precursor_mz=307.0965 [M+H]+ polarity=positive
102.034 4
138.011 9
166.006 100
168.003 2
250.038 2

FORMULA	C14H15ClN4O2
NAME	2-chloro-N-cyclopropyl-4-{[(3-methyl-1,2,4-oxadiazol-5-yl)methyl]amino}benzamide
SMILES	c1(Cl)cc(NCc2nc(C)no2)ccc1C(=O)NC1CC1
INSTRUMENT	Bruker timsTOF Pro 2
COLLISION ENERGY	40 eV
